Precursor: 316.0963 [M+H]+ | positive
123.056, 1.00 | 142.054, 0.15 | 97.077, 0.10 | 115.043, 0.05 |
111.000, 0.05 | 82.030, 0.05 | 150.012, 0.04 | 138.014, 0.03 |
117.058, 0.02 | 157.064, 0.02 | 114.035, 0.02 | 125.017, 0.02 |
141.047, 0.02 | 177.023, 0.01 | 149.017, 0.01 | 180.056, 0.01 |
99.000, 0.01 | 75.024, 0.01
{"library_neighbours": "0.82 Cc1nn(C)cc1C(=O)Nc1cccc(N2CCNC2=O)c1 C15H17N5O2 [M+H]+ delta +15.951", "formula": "C15H14ClN5O", "smiles": "Cc1c(C(=O)Nc2ccn(-c3ccccc3Cl)n2)cnn1C", "instrument": "Bruker timsTOF Pro 2", "collision_energy": "60 eV", "ccs": "173.2"}
